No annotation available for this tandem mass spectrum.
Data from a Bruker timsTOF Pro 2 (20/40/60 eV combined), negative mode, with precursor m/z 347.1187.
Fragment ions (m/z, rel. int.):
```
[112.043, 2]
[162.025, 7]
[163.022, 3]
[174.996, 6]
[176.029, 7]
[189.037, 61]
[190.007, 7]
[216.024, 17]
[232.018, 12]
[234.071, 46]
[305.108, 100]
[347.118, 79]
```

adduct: [M-H]-
formula: C16H20N4O3S
smiles: CC(=O)NC(C)C(=O)Nc1ccc2nc(N3CCOCC3)sc2c1
name: 2-acetamido-N-[2-(morpholin-4-yl)-1,3-benzothiazol-6-yl]propanamide
